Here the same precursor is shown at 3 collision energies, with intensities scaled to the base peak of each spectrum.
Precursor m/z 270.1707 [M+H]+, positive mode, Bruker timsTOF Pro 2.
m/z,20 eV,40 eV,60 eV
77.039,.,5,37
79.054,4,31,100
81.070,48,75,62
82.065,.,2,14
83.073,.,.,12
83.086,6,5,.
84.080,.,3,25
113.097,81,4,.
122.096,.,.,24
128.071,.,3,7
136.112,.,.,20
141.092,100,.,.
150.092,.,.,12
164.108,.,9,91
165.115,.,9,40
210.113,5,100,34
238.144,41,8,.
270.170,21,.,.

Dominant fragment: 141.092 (C8H13O2+) at low energy, 79.054 (C6H7+) at high energy.
{"fragments": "238.144 C13H20NO3+; 210.113 C11H16NO3+; 164.108 C10H14NO+; 150.092 C9H12NO+; 141.092 C8H13O2+; 136.112 C9H14N+; 122.096 C8H12N+; 113.097 C7H13O+", "formula": "C14H23NO4", "smiles": "COCCC1(C(=O)N2CCC(C)(C(=O)O)C2)CCC1"}
